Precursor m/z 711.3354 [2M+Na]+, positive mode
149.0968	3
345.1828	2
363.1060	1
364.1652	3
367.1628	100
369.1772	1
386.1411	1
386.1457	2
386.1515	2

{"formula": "C19H24N2O4", "precursor_ion": "C38H48N4NaO8+", "fragments": "367.1628 C19H24N2NaO4+, 149.0968 C10H13O+", "smiles": "COc1c(C)cc(CN(C)C(=O)C(C)NC(=O)c2ccoc2)cc1C", "instrument": "Bruker timsTOF Pro 2", "collision_energy": "20 eV", "ccs": "260.6"}
